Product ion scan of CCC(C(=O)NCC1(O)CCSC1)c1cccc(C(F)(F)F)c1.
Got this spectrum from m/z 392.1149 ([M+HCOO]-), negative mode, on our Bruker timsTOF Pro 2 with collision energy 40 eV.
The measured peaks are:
158.0279;6
167.0678;4
171.0424;14
185.0584;3
187.0740;100
298.1058;3
346.1097;3
